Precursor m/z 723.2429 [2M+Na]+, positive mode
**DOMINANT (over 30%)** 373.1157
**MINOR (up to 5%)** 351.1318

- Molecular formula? C20H18N2O4
- Which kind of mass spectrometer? Bruker timsTOF Pro 2
- Collision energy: 40 eV
- Collision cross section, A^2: 254.4
